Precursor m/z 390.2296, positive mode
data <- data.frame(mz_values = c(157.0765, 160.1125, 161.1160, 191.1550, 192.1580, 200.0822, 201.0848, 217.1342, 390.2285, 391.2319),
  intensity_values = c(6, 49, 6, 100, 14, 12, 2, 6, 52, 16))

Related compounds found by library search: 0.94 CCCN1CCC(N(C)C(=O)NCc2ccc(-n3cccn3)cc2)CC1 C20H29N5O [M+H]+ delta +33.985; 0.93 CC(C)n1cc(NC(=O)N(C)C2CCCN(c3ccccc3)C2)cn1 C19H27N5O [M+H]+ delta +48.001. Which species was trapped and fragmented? [M+H]+. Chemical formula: C23H27N5O. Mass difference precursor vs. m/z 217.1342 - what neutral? C10H11N3. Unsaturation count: 13. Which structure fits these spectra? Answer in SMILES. CN(C(=O)NCc1ccccc1-n1cccn1)C1CCCN(c2ccccc2)C1. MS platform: Bruker timsTOF Pro 2. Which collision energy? 20 eV. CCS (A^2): 194.5.
